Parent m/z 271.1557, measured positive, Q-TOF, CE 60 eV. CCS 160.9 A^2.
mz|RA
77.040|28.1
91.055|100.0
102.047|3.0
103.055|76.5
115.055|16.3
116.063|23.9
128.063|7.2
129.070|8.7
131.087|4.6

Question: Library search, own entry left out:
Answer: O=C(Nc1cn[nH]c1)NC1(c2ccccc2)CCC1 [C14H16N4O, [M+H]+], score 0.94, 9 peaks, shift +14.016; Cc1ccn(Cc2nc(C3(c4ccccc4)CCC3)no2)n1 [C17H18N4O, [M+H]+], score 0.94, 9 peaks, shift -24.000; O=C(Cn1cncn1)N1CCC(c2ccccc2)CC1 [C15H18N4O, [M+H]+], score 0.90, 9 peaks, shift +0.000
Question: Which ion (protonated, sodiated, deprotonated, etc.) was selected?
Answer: [M+H]+
Question: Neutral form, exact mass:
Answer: 270.1481
Question: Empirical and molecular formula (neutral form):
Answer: C15H18N4O
Question: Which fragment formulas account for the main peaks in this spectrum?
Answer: 116.063 C9H8+, 115.055 C9H7+, 103.055 C8H7+, 91.055 C7H7+, 77.040 C6H5+
Question: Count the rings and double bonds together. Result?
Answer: 9
Question: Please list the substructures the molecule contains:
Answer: amide, benzene ring
Question: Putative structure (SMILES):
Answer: C(NC(=O)CCn1ccnn1)C1(c2ccccc2)CC1
